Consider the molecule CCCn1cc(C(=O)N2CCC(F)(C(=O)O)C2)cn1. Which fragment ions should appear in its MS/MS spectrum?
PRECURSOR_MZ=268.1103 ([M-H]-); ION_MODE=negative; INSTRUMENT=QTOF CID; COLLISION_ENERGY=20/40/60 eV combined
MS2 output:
109.077   0.12
152.083   0.95
204.113   1.00
224.120   0.22
248.103   0.28
268.110   0.67
